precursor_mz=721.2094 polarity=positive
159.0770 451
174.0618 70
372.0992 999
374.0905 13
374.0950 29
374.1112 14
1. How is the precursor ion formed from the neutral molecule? [2M+Na]+
2. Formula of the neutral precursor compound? C16H19N3O4S
3. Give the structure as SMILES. Cn1c(CS(=O)(=O)c2ccc3c(c2)OCCCO3)nnc1C1CC1
4. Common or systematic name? 3-cyclopropyl-5-[(3,4-dihydro-2H-1,5-benzodioxepine-7-sulfonyl)methyl]-4-methyl-4H-1,2,4-triazole
5. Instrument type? Bruker timsTOF Pro 2
6. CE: 60 eV
7. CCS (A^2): 267.0
